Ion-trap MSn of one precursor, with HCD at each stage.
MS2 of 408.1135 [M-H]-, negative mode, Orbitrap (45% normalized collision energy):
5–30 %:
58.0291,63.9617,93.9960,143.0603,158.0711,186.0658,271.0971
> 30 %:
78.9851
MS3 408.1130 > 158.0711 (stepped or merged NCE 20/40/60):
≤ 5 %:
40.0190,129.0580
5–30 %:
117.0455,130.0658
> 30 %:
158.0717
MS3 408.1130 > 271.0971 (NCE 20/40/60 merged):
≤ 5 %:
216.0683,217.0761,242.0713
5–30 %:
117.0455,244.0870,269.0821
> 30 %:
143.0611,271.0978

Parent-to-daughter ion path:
C20H18N5O3S- -(C3H7NO3S)-> C17H11N4-
formula	C20H19N5O3S
smiles	CC(=O)N1N=C(c2ccccc2NS(C)(=O)=O)CC1c1cccc2nccnc12
